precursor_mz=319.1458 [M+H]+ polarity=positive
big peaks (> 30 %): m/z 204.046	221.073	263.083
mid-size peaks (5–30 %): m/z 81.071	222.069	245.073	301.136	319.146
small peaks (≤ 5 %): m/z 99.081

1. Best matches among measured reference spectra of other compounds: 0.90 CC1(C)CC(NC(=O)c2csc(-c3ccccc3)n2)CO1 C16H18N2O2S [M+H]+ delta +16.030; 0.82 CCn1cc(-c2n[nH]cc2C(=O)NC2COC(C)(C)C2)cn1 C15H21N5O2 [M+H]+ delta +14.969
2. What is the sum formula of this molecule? C17H19FN2O3
3. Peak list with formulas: 301.136 C17H18FN2O2+; 263.083 C13H12FN2O3+; 245.073 C13H10FN2O2+; 221.073 C11H10FN2O2+; 204.046 C11H7FNO2+; 81.071 C6H9+
4. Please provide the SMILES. CC1(C)CC(NC(=O)c2nc(-c3ccccc3F)oc2C)CO1
5. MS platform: Bruker timsTOF Pro 2
6. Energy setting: 20 eV
7. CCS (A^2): 176.4
